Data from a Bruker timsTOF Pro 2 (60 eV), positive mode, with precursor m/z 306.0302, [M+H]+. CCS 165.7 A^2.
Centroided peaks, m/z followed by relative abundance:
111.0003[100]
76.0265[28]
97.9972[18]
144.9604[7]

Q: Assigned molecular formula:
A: C12H13Cl2NO4
Q: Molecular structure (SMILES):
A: CC(CNC(=O)COc1ccc(Cl)cc1Cl)C(=O)O
